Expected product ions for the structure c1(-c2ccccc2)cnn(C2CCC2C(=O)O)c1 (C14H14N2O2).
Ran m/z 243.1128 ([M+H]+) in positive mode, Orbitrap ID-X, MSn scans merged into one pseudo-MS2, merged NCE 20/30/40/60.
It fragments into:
43.0177 / 6 | 53.0384 / 16 | 54.0337 / 3 | 55.0177 / 38 | 73.0282 / 7 |
81.0333 / 16 | 91.0541 / 6 | 95.0491 / 2 | 115.0542 / 3 | 117.0698 / 3 |
118.0650 / 6 | 130.0651 / 4 | 144.0807 / 13 | 145.0760 / 4 | 171.0917 / 100 |
197.1074 / 5 | 225.1024 / 43 | 243.1129 / 24
